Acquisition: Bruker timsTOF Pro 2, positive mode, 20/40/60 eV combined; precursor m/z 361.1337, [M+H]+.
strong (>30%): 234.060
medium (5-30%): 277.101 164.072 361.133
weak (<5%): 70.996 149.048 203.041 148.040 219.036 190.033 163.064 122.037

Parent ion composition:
C17H21N4O3S+
Write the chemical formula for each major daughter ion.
277.101 C14H17N2O2S+; 234.060 C12H12NO2S+
Determine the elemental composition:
C17H20N4O3S
Please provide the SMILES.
COc1ccc(-c2nc(CN(C)Cc3noc(C)n3)cs2)cc1OC
